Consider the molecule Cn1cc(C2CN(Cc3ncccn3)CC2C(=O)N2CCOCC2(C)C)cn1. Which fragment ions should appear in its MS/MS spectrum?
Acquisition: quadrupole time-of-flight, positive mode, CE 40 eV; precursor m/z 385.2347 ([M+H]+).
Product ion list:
strong (>30%): 160.0873 188.0823 270.1349
medium (5-30%): 80.0494 81.0447 95.0608 133.0767 216.1241
Collision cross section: 196.9
